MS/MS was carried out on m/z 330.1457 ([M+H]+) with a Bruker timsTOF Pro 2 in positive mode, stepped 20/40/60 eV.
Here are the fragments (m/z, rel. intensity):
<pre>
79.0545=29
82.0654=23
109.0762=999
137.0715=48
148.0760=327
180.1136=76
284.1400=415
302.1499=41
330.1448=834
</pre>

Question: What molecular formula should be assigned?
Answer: C17H19N3O4
Question: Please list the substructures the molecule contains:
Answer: carboxylic acid, amide, benzene ring, pyrazole
Question: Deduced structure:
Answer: Cc1cc(C)n(CC(=O)N2CCOc3ccccc3C2C(=O)O)n1
